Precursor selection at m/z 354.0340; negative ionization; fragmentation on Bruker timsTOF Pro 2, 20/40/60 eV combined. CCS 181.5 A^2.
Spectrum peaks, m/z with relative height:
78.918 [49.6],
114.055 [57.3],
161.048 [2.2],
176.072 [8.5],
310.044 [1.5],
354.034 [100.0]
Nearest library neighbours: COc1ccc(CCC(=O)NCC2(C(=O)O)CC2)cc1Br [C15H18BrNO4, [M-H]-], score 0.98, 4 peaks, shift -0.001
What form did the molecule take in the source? [M-H]-
What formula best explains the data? C15H18BrNO4
Precursor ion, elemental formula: C15H17BrNO4-
Which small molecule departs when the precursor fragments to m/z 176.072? C5H7BrO2
Which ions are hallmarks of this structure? 78.918 = bromide
Propose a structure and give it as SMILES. C(=O)(O)C1CCN(C(=O)CCc2ccc(OC)c(Br)c2)C1
Proposed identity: 1-[3-(3-bromo-4-methoxyphenyl)propanoyl]pyrrolidine-3-carboxylic acid
